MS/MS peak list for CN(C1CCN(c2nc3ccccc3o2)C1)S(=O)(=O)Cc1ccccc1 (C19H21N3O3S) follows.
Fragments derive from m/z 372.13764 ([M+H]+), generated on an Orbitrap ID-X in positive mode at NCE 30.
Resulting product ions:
M/Z        Abund
70.06503   2
83.06029   2
91.05413   100
148.06311  6
216.11313  10
217.12102  5
280.14444  5
308.17569  25
372.13739  8
